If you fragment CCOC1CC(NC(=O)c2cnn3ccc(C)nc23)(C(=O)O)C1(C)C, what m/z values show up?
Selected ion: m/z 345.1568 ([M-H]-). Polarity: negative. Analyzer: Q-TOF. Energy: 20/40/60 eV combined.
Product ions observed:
Ion m/z	INTENSITY	annotation
104.0510	0.11
132.0565	0.73	C7H6N3-
201.0783	0.11	C10H9N4O-
245.0684	0.06	C11H9N4O3-
255.1256	0.08	C14H15N4O-
301.1676	0.47	C16H21N4O2-
345.1569	1.00	C17H21N4O4-
